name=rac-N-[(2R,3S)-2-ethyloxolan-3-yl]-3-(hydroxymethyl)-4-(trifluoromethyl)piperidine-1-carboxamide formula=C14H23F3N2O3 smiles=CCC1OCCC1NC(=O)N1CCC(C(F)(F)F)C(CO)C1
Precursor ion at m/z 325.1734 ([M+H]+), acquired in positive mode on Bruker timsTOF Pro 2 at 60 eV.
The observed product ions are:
77.0205 21 C3H3F2+
77.0391 23
79.0548 47
81.0705 21 C6H9+
91.0360 20 C4H5F2+
97.0454 41
109.0454 19
118.0468 18 C5H6F2N+
138.0531 47 C5H7F3N+
164.0687 19 C7H9F3N+
166.0843 100 C7H11F3N+
184.0944 16 C7H13F3NO+
